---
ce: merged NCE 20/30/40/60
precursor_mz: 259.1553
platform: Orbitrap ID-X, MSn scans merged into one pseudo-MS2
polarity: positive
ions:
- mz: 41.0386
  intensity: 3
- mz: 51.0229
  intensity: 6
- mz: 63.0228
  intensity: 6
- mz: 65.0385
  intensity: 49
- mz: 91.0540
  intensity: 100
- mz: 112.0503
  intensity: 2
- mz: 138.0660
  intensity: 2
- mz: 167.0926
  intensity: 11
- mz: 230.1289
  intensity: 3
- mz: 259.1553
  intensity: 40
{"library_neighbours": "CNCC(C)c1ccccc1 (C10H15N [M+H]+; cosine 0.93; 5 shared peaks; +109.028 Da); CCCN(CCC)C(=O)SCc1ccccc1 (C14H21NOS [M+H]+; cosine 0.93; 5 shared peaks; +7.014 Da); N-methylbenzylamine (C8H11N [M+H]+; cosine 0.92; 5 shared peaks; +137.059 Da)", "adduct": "[M+H]+", "candidate_formulas": "C14H18N4O (-0.1 ppm), C6H20ClFN8 (-1.3 ppm), C14H26S2 (+1.7 ppm), C11H19FN4O2 (-4.6 ppm), C9H18F4N4 (+4.9 ppm)", "formula": "C14H18N4O", "groups": "tertiary amine, benzene ring, piperidine", "smiles": "O=c1[nH]nc(C2CCCN(Cc3ccccc3)C2)[nH]1"}
